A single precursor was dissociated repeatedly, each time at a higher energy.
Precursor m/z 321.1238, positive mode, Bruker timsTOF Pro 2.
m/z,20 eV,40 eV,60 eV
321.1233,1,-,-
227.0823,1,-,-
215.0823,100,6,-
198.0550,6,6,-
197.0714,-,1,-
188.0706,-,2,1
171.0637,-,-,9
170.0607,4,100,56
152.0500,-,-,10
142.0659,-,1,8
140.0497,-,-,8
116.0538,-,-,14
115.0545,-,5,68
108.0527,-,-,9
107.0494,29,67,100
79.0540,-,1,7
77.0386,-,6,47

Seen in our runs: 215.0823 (C12H11N2O2+) tops the low-energy scan, 107.0494 (C7H7O+) tops the high-energy scan.
Precursor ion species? [M+H]+
Fragment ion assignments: 215.0823 C12H11N2O2+; 170.0607 C11H8NO+; 107.0494 C7H7O+; 77.0386 C6H5+
What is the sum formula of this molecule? C19H16N2O3
Putative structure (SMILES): O=C(NCc1ccc(O)cc1)c1cc(Oc2ccccc2)ccn1
What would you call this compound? N-[(4-hydroxyphenyl)methyl]-4-phenoxypyridine-2-carboxamide
